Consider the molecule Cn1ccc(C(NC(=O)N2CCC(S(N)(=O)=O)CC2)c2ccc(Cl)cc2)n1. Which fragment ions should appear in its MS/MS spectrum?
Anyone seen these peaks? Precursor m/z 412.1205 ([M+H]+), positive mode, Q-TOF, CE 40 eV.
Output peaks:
205.0531,1.00
170.0839,0.16
164.0273,0.05
169.0768,0.04
155.0607,0.03
190.0294,0.03
188.0262,0.02
Ion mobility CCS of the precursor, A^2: 278.1
